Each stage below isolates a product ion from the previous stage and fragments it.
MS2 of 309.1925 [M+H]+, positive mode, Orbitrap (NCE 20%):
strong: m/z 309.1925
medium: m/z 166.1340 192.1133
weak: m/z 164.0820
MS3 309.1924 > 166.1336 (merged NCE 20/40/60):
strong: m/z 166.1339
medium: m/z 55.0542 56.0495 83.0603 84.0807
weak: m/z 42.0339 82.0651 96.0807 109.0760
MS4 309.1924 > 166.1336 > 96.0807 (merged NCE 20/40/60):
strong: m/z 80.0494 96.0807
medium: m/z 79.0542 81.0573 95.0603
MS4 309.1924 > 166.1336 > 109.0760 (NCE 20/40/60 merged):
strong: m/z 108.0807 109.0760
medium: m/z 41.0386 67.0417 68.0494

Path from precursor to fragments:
C15H25N4O3+ -(C6H9NO3)-> C9H16N3+ -(C3H6N2)-> C6H10N+
C15H25N4O3+ -(C6H9NO3)-> C9H16N3+ -(C3H7N)-> C6H9N2+
formula: C15H24N4O3
smiles: Cn1cncc1C1CCN(C(=O)NCC2COCCO2)CC1
